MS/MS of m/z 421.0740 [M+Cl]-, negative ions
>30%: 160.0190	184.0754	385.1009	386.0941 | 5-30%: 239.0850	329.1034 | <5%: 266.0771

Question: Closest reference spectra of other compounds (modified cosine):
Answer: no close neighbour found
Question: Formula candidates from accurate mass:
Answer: C18H18N4O4S (-0.7 ppm), C12H19N8O3PS (+2.0 ppm), C10H14F4N8O4 (-7.3 ppm); 164 CHNOPSFCl formulas within 10 ppm
Question: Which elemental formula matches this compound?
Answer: C18H18N4O4S
Question: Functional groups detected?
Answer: amide; sulfonamide; benzene ring; imidazole
Question: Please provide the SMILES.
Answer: Cn1cnc(S(=O)(=O)NCC(=O)Nc2ccc(Oc3ccccc3)cc2)c1
Question: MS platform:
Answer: Bruker timsTOF Pro 2
Question: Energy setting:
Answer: 40 eV
Question: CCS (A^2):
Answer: 192.5
